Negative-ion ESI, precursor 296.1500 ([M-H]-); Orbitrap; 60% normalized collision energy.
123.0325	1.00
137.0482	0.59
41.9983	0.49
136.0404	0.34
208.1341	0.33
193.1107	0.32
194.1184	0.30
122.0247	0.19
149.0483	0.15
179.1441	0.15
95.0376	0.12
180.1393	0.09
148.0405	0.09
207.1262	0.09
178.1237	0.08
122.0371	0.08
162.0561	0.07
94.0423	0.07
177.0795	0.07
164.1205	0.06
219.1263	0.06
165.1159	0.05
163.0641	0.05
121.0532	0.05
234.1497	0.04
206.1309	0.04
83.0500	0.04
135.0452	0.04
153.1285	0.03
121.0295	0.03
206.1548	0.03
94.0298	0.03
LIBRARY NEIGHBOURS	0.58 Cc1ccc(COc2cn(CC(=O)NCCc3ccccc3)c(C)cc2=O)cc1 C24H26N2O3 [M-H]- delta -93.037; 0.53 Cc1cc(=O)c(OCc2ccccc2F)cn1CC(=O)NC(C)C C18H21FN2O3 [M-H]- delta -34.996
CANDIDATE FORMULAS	C15H23NO5 (-1.2 ppm), C10H24ClN5O3 (+1.7 ppm), C16H27NS2 (-4.1 ppm); 9 CHNOPSFCl formulas within 5 ppm
FORMULA	C15H23NO5
SMILES	CCCCCCC1=C(C)C(=O)N(C(C(=O)O)C(C)O)C1=O
NAME	2-(3-hexyl-4-methyl-2,5-dioxopyrrol-1-yl)-3-hydroxybutanoic acid
